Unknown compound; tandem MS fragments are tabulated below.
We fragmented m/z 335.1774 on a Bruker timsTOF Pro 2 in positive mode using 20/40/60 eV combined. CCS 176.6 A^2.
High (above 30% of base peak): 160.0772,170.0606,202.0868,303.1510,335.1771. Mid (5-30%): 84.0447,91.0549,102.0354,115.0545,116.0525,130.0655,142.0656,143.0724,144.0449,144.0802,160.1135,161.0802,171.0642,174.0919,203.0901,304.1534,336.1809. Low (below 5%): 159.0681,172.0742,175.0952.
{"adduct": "[M+H]+", "formula": "C18H23FN2O3", "name": "2-[2-(fluoromethyl)-1,4-oxazepane-4-carbonyl]-1-(2-methoxyethyl)-1H-indole", "smiles": "COCCn1c(C(=O)N2CCCOC(CF)C2)cc2ccccc21"}
